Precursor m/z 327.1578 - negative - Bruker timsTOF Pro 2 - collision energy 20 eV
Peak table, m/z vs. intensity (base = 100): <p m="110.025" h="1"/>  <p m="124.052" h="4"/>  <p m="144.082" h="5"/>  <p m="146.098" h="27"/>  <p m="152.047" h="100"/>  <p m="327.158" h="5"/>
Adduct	[M-H]-
Precursor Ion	C16H19N6O2-
Formula	C16H20N6O2
Smiles	Cc1cc2c(cc1C)N(C(=O)C(C)NC(=O)Cn1cnnn1)CC2
